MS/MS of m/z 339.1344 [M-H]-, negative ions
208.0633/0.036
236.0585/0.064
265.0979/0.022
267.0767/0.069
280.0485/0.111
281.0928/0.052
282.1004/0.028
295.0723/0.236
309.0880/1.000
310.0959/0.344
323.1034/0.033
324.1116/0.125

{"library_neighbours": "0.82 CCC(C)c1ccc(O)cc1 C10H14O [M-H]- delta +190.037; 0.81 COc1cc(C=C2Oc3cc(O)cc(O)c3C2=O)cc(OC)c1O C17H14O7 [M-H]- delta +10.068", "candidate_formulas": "C11H24N4O6S (+0.1 ppm), C9H18F2N8O4 (-0.7 ppm), C19H20N2O4 (-1.9 ppm), C13H26Cl2N4O2 (-4.7 ppm); 30 CHNOPSFCl formulas within 5 ppm", "formula": "C19H20N2O4", "neutral_losses": "CH3 (a methyl radical) to 324.1116", "groups": "phenol, methoxy, benzene ring, pyrazole", "smiles": "CCOc1ccc(-c2[nH]ncc2-c2ccc(OC)c(OC)c2)c(O)c1", "instrument": "Orbitrap ID-X", "collision_energy": "45% (normalized)"}
